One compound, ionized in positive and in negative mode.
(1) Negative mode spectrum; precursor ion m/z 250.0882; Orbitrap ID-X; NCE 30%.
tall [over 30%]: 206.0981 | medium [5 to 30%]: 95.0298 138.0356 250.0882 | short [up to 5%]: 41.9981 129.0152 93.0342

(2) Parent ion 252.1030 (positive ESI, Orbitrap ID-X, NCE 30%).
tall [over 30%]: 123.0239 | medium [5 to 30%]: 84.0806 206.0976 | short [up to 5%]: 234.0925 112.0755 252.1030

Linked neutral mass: 251.0955 from 250.0882 as [M-H]-; 251.0957 from 252.1030 as [M+H]+
{"formula": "C13H14FNO3", "fragments": "from the [M-H]- precursor, 206.0981 C12H13FNO-, 138.0356 C7H5FNO-, 95.0298 C6H4F-, 41.9981 CNO-", "name": "1-(4-fluorobenzoyl)piperidine-3-carboxylic Acid", "smiles": "O=C(O)C1CCCN(C(=O)c2ccc(F)cc2)C1"}
